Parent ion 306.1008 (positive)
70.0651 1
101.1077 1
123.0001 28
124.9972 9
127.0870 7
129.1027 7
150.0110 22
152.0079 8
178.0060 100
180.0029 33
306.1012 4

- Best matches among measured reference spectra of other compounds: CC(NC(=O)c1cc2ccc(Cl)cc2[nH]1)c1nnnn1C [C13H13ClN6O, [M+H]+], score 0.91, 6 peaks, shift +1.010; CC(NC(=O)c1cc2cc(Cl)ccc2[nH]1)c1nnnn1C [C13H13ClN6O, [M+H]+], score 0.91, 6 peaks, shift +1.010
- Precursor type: [M+H]+
- Formulas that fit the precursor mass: C15H16ClN3O2 (+1.4 ppm), C14H16N3O3P (+2.0 ppm), C13H20FNO2S2 (+5.2 ppm), C11H20N3O3PS (-9.1 ppm), C18H12FN3O (-9.6 ppm); 50 CHNOPSFCl formulas within 10 ppm
- Formula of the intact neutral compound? C15H16ClN3O2
- Peak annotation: 178.0060 C9H5ClNO+, 150.0110 C8H5ClN+, 127.0870 C6H11N2O+
- Inferred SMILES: CN1CCCN(C(=O)c2cc3cc(Cl)ccc3[nH]2)CC1=O
- MS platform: Bruker timsTOF Pro 2
- Which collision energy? stepped 20/40/60 eV
- Collision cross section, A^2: 169.3
